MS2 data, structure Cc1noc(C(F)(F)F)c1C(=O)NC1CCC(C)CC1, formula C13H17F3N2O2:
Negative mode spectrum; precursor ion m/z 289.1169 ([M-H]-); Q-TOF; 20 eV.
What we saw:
68.994	8
150.018	100
177.091	6
221.083	8
CCS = 172.7
